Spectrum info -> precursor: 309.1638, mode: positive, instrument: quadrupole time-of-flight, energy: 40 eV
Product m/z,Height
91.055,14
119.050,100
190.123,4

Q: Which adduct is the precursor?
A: [M+H]+
Q: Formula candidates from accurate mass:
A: C9H24N8S2 (0.0 ppm), C14H18F2N6 (+1.4 ppm), C16H24N2O2S (+2.2 ppm), C13H23ClF2N4 (-4.6 ppm), C13H26Cl2N4 (+10.0 ppm); 27 CHNOPSFCl formulas within 10 ppm
Q: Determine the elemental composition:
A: C16H24N2O2S
Q: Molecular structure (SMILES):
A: Cc1ccc(C(=O)NCC(C)(C)N2CCS(=O)CC2)cc1
